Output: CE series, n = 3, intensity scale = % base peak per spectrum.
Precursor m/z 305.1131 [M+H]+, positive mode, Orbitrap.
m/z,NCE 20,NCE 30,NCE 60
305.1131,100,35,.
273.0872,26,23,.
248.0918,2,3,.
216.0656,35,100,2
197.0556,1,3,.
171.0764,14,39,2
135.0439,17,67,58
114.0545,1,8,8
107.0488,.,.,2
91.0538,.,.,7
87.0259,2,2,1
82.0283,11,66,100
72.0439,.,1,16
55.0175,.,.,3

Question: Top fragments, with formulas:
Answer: 273.0872 C14H13N2O4+, 216.0656 C12H10NO3+, 135.0439 C8H7O2+
Question: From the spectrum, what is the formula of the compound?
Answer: C15H16N2O5
Question: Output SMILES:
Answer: COC(=O)c1cc(C)ccc1Oc1cc(=O)n(C)c(=O)n1C
